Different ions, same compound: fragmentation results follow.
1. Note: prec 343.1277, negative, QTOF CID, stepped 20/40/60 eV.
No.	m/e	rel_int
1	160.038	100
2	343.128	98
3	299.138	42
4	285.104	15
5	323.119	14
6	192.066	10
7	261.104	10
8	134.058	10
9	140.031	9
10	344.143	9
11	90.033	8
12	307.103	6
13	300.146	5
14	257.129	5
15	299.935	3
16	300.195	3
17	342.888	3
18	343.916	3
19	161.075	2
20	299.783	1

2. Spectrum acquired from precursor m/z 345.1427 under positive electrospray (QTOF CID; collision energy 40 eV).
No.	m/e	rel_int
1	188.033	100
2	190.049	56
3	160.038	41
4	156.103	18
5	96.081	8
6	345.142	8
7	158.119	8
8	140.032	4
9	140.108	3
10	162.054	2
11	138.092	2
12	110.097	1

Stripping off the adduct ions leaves 344.1350 from 343.1277 as [M-H]-; 344.1354 from 345.1427 as [M+H]+.
FORMULA	C16H19F3N2O3
FRAGMENTS	from the [M-H]- precursor, 323.119 C16H17F2N2O3-, 299.138 C15H18F3N2O-, 285.104 C16H14FN2O2-, 160.038 C7H5F3N-, 140.031 C7H4F2N-
SMILES	Cc1ncc(C(F)(F)F)cc1C(=O)N1CCCC(CC(=O)O)CC1
